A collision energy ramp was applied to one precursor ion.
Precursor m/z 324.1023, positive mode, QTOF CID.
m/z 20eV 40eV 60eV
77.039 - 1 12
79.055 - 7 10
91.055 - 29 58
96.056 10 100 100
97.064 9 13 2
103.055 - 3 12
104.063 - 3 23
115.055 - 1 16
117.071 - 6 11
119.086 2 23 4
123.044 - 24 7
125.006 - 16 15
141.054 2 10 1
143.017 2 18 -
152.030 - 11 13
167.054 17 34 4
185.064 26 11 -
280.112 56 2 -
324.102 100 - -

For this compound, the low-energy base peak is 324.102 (C14H18N3O4S+) and the high-energy base peak is 96.056 (C4H6N3+).
- Which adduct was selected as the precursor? [M+H]+
- Note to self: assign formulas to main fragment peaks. 280.112 C13H18N3O2S+, 185.064 C9H13O2S+, 167.054 C9H11OS+, 143.017 C6H7O2S+, 125.006 C6H5OS+, 119.086 C9H11+, 117.071 C9H9+, 104.063 C8H8+
- Write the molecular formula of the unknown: C14H17N3O4S
- Give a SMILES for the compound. c1nn(C)c(C(=O)O)c1NS(=O)(=O)c1cccc(C(C)C)c1
